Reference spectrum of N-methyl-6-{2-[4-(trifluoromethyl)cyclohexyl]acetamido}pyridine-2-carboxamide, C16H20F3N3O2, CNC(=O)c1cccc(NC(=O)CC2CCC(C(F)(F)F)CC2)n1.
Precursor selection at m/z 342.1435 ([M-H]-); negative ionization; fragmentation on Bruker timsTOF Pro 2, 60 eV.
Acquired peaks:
strong (>30%): 93.0463
medium (5-30%): 191.0694
weak (<5%): 81.0348 91.0306 131.0493
Collision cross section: 184.1
